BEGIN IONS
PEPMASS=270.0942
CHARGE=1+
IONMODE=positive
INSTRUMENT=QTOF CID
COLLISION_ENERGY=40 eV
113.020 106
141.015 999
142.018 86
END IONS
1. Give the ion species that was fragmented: [M+H]+
2. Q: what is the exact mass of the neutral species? 269.0863
3. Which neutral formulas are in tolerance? C8H11N7O4 (-1.2 ppm), C10H14F3NO4 (-2.1 ppm), C13H13F2NO3 (+2.1 ppm), C7H14F2N5O2P (+6.0 ppm), C10H20ClNO3S (+6.2 ppm); 22 CHNOPSFCl formulas within 10 ppm
4. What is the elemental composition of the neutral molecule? C13H13F2NO3
5. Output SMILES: CC1C(C(=O)O)CCN1C(=O)c1c(F)cccc1F
